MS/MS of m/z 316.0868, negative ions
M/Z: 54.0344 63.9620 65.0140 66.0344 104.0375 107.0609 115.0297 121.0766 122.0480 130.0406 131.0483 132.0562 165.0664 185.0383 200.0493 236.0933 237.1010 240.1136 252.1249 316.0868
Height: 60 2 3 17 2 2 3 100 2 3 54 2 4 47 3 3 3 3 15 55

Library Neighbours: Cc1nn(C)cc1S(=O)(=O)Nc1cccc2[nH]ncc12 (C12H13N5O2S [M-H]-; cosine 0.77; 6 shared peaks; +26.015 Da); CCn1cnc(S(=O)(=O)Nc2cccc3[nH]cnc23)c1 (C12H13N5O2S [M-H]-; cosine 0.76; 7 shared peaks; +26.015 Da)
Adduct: [M-H]-
Neutral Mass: 317.0946
Candidate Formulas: C13H17ClFN3O3 (-0.5 ppm), C10H20FNO7S (-1.2 ppm), C14H15N5O2S (-1.8 ppm), C10H18ClF2N3O4 (-4.1 ppm); 24 CHNOPSFCl formulas within 5 ppm
Formula: C14H15N5O2S
Precursor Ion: C14H14N5O2S-
Fragments: 185.0383 C7H9N2O2S-; 131.0483 C7H5N3-; 130.0406 C7H4N3-; 121.0766 C7H9N2-; 66.0344 C4H4N-
Name: 3-cyclopropyl-N-(1H-indazol-4-yl)-1-methyl-1H-pyrazole-5-sulfonamide
Smiles: Cn1nc(C2CC2)cc1S(=O)(=O)Nc1cccc2[nH]ncc12
Instrument: Orbitrap ID-X
Collision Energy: NCE 45%
